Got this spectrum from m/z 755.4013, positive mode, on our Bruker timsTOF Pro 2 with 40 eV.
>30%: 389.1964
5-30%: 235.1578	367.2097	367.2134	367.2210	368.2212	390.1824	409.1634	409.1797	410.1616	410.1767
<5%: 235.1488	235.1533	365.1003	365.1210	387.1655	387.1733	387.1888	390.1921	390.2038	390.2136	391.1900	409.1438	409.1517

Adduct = [2M+Na]+
Neutral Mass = 366.2056
Formula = C21H26N4O2
Smiles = c1n[nH]c2c1CN(C(=O)C1CCN(C(=O)CCc3ccccc3)CC1)CC2
Name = 3-phenyl-1-(4-{1H,4H,5H,6H,7H-pyrazolo[4,3-c]pyridine-5-carbonyl}piperidin-1-yl)propan-1-one
